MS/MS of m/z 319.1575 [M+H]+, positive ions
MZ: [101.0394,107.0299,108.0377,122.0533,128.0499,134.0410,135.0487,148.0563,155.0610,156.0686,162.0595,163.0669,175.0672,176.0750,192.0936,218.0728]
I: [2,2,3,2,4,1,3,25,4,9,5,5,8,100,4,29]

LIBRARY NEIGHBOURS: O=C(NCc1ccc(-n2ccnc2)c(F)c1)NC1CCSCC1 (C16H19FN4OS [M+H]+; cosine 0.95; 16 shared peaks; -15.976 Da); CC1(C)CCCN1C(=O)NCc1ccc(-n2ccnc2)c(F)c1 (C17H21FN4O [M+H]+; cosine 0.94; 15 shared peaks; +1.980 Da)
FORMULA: C16H19FN4O2
SMILES: C1COCC1(C)NC(=O)NCc1ccc(-n2ccnc2)c(F)c1
NAME: 1-{[3-fluoro-4-(1H-imidazol-1-yl)phenyl]methyl}-3-(3-methyloxolan-3-yl)urea
INSTRUMENT: Bruker timsTOF Pro 2
COLLISION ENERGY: 60 eV
CCS: 185.5
